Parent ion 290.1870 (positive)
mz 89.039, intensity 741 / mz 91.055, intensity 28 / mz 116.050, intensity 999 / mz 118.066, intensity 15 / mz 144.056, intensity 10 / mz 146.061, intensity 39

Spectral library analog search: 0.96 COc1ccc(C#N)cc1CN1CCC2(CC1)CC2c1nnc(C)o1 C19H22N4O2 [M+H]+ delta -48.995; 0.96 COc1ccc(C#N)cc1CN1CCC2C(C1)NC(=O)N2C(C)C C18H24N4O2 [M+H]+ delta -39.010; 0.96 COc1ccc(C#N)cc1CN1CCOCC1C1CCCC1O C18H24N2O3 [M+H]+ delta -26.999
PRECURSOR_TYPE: [M+H]+
Based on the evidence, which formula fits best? C16H23N3O2
Note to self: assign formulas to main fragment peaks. 146.061 C9H8NO+; 116.050 C8H6N+; 89.039 C7H5+
Notable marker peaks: 91.055 = benzyl/tropylium
Functional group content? methoxy, tertiary amine, nitrile, benzene ring, morpholine
Compound: 3-({2-[(dimethylamino)methyl]morpholin-4-yl}methyl)-4-methoxybenzonitrile
Which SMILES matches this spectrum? COc1ccc(C#N)cc1CN1CCOC(CN(C)C)C1
Instrument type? Bruker timsTOF Pro 2
CE: 60 eV
CCS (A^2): 169.6
